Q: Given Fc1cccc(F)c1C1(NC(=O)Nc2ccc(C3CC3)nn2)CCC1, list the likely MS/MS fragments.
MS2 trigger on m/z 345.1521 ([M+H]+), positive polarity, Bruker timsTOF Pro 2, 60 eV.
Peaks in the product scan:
m/z 79.030 I 47
m/z 80.050 I 48
m/z 92.050 I 137
m/z 93.057 I 48
m/z 109.077 I 58
m/z 110.072 I 62
m/z 119.030 I 41
m/z 119.061 I 109 <C7H7N2+>
m/z 127.036 I 1000 <C7H5F2+>
m/z 136.087 I 443 <C7H10N3+>
m/z 139.036 I 51 <C8H5F2+>
m/z 162.067 I 103 <C8H8N3O+>
